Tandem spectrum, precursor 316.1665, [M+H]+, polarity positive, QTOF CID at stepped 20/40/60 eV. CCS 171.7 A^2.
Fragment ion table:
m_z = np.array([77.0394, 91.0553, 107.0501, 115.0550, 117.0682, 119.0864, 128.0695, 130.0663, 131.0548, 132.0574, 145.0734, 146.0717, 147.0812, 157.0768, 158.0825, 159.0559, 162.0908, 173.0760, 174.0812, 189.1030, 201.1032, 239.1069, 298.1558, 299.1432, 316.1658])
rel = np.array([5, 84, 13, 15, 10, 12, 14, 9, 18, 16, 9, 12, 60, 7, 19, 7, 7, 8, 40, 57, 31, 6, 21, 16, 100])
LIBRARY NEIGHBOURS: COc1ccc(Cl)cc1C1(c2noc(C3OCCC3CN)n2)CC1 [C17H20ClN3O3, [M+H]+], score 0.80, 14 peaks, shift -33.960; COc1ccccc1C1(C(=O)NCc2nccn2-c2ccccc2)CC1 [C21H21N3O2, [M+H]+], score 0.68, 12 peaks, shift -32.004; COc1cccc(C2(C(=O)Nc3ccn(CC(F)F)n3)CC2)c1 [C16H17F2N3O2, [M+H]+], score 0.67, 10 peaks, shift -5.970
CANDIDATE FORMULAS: C8H23FN7O3P (+2.6 ppm), C17H21N3O3 (+3.0 ppm), C14H25ClF3NO (+4.9 ppm); 34 CHNOPSFCl formulas within 10 ppm
FORMULA: C17H21N3O3
FRAGMENTS: 189.1030 C11H13N2O+, 147.0812 C10H11O+, 91.0553 C7H7+
SMILES: COc1ccccc1C1(c2noc(C3OCCC3CN)n2)CC1
NAME: 1-[(2S,3S)-2-{3-[1-(2-methoxyphenyl)cyclopropyl]-1,2,4-oxadiazol-5-yl}oxolan-3-yl]methanamine
